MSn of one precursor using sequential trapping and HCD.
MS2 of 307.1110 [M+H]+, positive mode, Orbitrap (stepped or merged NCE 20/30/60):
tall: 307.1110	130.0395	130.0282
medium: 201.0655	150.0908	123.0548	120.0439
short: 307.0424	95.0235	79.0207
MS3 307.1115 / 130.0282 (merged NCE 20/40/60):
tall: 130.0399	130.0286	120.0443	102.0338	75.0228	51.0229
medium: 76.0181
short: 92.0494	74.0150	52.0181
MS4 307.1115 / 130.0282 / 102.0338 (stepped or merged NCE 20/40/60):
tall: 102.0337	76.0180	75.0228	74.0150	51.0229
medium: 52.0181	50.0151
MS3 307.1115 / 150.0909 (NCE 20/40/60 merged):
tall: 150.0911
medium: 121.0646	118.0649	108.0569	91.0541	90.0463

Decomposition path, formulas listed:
C15H19N2O3S+, minus C7H15NO2S gives C8H4NO+, minus CO gives C7H4N+
Give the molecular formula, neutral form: C15H18N2O3S. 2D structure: c1(C(=O)N2CC(S(=O)(=O)CC(C)C)C2)ccc(C#N)cc1.
